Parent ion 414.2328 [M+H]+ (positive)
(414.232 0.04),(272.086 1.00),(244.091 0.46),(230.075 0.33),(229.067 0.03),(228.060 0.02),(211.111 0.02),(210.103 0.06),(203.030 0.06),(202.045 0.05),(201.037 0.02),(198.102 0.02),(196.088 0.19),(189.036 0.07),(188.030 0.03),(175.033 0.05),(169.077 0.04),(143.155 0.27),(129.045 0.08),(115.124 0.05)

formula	C22H31N5OS
precursor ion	C22H32N5OS+
fragments	272.086 C14H14N3OS+; 244.091 C13H14N3S+; 230.075 C12H12N3S+
smiles	CCN(CC)C1CCN(C(=O)CSc2nc3ccccc3nc2N2CCCC2)C1
instrument	Bruker timsTOF Pro 2
collision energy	20/40/60 eV combined
ccs	207.6
